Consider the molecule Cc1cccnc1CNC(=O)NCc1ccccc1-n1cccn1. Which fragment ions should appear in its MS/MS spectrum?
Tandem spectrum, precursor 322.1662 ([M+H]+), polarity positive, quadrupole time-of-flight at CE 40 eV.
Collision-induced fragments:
|| MZ || Int. ||
|| 77.0385 || 3 ||
|| 79.0542 || 5 ||
|| 106.0653 || 100 ||
|| 117.0574 || 2 ||
|| 123.0923 || 9 ||
|| 130.0653 || 8 ||
|| 149.0715 || 45 ||
|| 157.0766 || 57 ||
Collision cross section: 173.4
